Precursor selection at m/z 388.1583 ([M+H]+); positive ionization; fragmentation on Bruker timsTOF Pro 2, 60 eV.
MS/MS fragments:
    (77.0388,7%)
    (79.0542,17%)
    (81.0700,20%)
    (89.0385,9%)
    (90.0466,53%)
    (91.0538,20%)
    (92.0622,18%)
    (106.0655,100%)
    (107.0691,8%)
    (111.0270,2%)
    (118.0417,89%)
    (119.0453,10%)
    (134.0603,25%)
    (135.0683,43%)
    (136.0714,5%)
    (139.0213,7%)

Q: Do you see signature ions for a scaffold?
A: 77.0388 = phenyl
Q: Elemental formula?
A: C21H25NO4S
Q: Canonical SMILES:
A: Cc1ccc(S(=O)(=O)Cc2ccc(C(=O)NC3CCC(O)CC3)cc2)cc1
